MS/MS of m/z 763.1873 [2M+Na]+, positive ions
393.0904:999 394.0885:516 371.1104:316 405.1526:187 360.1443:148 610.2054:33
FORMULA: C19H18N2O4S
INSTRUMENT: Bruker timsTOF Pro 2
COLLISION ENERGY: 20/40/60 eV combined
CCS: 261.9
